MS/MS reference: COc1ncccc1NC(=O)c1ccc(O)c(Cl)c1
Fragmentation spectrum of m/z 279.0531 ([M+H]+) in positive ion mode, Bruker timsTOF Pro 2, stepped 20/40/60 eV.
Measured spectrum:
dominant: 99.000 [C5H4Cl+] / 154.990 [C7H4ClO2+] / 279.054 [C13H12ClN2O3+] | intermediate: 72.984 / 110.048 [C5H6N2O+] / 125.071 [C6H9N2O+] / 126.995 [C6H4ClO+] | minor: 82.053 [C4H6N2+] / 91.018 [C6H3O+] / 247.027 [C12H8ClN2O2+] / 261.043 [C13H10ClN2O2+]
CCS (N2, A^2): 166.1
